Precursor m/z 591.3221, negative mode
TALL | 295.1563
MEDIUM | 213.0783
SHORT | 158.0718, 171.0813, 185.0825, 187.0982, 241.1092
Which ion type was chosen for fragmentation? [2M-H]-
Neutral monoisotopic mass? 296.1637
What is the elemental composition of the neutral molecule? C17H20N4O
Key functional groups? amide; benzene ring
What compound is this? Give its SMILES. Cc1nc(-c2cccc(CNC(=O)C3CC3C3CC3)c2)n[nH]1
MS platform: Bruker timsTOF Pro 2
Which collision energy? 60 eV
Collision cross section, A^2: 241.9
